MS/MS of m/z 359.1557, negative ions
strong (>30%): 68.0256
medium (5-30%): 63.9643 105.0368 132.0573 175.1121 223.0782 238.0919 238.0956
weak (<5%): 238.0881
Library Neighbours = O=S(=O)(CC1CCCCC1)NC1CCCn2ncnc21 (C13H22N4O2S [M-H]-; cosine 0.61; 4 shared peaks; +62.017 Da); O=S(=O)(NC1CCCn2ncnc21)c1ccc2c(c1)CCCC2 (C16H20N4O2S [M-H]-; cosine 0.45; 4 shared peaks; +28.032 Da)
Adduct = [M-H]-
Neutral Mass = 360.1620
Candidate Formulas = C18H24N4O2S (+2.7 ppm), C16H26FN2O4P (+4.3 ppm), C10H20F4N8O2 (-4.3 ppm), C23H24N2S (-8.4 ppm); 72 CHNOPSFCl formulas within 10 ppm
Formula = C18H24N4O2S
Precursor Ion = C18H23N4O2S-
Fragments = 238.0919 C12H16NO2S-; 223.0782 C12H15O2S-; 68.0256 C2H2N3-; 63.9643 O2S-
Groups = sulfonamide, benzene ring
Smiles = O=S(=O)(NC1CCCn2ncnc21)c1ccc(C2CCCCC2)cc1
Instrument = Bruker timsTOF Pro 2
Collision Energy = 60 eV
Ccs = 194.8
